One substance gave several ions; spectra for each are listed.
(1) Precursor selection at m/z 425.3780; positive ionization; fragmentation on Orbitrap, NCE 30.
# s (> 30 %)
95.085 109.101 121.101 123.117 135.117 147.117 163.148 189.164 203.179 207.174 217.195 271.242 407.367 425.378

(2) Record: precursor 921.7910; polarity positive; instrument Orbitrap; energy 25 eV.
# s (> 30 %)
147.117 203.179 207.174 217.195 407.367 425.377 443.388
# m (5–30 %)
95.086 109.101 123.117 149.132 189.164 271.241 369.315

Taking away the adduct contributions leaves 460.3919 from 425.3780 as [M+H-2H2O]+, 460.3919 from 921.7910 as [2M+H]+.
formula: C30H52O3
fragments: from the [2M+H]+ precursor, 443.388 C30H51O2+, 425.377 C30H49O+, 207.174 C14H23O+, 203.179 C15H23+, 147.117 C11H15+
class: Lipids and lipid-like molecules > Prenol lipids > Triterpenoids
smiles: CC(C)=CCCC(C)(O)C1CCC2(C)C1C(O)CC1C3(C)CCC(O)C(C)(C)C3CCC12C
reported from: Betula pendula, Betula platyphylla, Panax ginseng and others
